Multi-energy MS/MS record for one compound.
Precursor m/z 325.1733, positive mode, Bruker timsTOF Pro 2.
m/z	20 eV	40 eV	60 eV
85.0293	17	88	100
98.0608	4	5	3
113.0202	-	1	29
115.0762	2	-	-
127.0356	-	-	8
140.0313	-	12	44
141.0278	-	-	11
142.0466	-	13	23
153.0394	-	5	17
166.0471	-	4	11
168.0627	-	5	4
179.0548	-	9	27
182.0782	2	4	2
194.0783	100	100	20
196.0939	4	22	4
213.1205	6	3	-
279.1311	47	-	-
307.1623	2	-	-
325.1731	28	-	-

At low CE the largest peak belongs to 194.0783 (C11H10F2N+); by high CE, 85.0293 (C4H5O2+) is largest.
- Which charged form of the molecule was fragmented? [M+H]+
- Empirical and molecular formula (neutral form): C17H22F2N2O2
- Can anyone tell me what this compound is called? N-{[1-(3,4-difluorophenyl)pyrrolidin-3-yl]methyl}-2-ethoxycyclopropane-1-carboxamide
- Enter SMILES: CCOC1CC1C(=O)NCC1CCN(c2ccc(F)c(F)c2)C1
